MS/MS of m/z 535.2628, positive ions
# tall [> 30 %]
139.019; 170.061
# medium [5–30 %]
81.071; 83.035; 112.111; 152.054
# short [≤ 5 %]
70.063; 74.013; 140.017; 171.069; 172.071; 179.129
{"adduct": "[2M+H]+", "formula": "C14H18FNO3", "smiles": "CN(C(=O)c1ccc(O)cc1F)C1CCC(O)CC1", "instrument": "Bruker timsTOF Pro 2", "collision_energy": "60 eV", "ccs": "225.8"}
